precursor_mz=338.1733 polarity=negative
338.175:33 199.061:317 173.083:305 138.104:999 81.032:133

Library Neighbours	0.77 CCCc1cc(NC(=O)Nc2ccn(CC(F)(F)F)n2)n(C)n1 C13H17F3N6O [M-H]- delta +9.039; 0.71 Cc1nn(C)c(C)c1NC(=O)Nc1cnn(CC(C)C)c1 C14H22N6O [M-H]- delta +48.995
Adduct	[M-H]-
Neutral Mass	339.1808
Formula	C17H21N7O
Smiles	CCCc1cc(NC(=O)Nc2ccn(Cc3ccncc3)n2)n(C)n1
Instrument	Bruker timsTOF Pro 2
Collision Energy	20 eV
Ccs	220.1
